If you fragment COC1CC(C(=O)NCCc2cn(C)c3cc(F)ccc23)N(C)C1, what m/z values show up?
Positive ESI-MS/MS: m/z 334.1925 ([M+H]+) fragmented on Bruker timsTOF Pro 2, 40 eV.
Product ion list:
tall [30-100%] at m/z 82.066 114.092.
medium [5-30%] at m/z 176.088.
short [0-5%] at m/z 161.064.
